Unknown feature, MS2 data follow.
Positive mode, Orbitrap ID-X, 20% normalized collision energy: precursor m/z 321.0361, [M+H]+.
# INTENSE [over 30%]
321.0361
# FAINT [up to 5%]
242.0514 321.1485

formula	C14H12N2O3S2
smiles	CS(=O)(=O)c1ccc(Nc2nc(-c3ccoc3)cs2)cc1
